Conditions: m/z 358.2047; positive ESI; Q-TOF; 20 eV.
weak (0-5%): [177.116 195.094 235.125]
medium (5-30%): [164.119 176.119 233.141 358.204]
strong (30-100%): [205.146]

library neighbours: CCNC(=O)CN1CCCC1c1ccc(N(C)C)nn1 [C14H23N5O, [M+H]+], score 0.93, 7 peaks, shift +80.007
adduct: [M+H]+
neutral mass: 357.1965
candidate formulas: C16H25F2N5O2 (-0.6 ppm), C19H24FN5O (+2.6 ppm), C16H34ClFNO2P (-7.1 ppm); 37 CHNOPSFCl formulas within 10 ppm
formula: C19H24FN5O
fragments: 235.125 C13H16FN2O+; 233.141 C12H17N4O+
groups: amide, tertiary amine, benzene ring, pyrrolidine, aryl fluoride
smiles: CN(C)c1ccc(C2CCCN2CC(=O)NCc2ccccc2F)nn1
